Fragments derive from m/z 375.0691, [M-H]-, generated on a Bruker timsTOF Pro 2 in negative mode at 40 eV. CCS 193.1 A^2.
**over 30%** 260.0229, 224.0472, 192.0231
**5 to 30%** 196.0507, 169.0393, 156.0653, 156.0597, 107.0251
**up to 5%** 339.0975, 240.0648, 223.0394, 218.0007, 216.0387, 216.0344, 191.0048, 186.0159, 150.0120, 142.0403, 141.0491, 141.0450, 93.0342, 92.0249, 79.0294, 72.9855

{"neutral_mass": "376.0761", "precursor_ion": "C17H16ClN4O2S-", "fragments": "169.0393 C10H5N2O-, 156.0597 C6H10N3S-, 107.0251 C5H3N2O-", "formula": "C17H17ClN4O2S", "rdbe": "11", "groups": "amide; benzene ring; aryl chloride", "smiles": "Cc1onc(-c2ccccc2Cl)c1C(=O)Nc1nnc(CC(C)C)s1"}
